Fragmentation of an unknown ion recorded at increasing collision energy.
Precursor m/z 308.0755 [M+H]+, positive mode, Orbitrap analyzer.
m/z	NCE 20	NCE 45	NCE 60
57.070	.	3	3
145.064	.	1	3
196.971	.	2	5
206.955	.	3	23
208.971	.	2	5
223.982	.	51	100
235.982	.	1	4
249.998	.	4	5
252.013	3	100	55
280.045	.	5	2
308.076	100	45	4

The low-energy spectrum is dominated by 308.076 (C14H19BrN3+), the high-energy spectrum by 223.982 (C8H7BrN3+).
Q: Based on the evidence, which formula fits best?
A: C14H18BrN3
Q: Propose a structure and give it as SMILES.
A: CCCCN(CC)c1ncnc2ccc(Br)cc12
